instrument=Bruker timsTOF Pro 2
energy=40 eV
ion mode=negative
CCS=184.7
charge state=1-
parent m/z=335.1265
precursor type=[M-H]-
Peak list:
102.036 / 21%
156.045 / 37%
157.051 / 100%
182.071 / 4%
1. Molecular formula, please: C17H16N6O2
2. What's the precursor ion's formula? C17H15N6O2-
3. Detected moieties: benzene ring, pyrazole
4. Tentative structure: c1ccc2c(-c3noc(CCCc4nc(C5CC5)no4)n3)n[nH]c2c1
